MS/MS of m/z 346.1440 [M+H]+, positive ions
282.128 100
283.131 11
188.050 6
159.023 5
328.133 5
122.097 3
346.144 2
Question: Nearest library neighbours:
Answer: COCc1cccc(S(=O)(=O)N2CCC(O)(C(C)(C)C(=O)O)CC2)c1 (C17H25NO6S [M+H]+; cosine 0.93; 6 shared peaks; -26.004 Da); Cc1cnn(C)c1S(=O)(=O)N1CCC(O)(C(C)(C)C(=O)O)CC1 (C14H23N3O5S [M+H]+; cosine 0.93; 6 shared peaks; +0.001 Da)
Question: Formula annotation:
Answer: C14H23N3O5S
Question: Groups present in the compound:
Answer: carboxylic acid; alcohol; sulfonamide; piperidine; pyrazole
Question: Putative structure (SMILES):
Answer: c1nn(CC)cc1S(=O)(=O)N1CCC(O)(C(C)(C)C(=O)O)CC1
Question: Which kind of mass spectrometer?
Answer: Bruker timsTOF Pro 2
Question: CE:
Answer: 20 eV
Question: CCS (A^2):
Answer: 178.4
